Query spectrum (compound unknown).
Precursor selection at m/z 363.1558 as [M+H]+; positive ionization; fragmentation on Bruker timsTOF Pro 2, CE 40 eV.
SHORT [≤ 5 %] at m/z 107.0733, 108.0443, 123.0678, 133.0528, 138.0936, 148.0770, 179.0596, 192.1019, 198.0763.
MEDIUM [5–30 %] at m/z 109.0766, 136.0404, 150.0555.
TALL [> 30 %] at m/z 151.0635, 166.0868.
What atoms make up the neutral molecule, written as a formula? C18H22N2O6
Substructure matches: carboxylic acid, amide, lactam, methoxy, benzene ring, pyrrolidine
Compound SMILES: COc1ccc(N2CC(C(=O)N3CCCC3C(=O)O)CC2=O)c(OC)c1
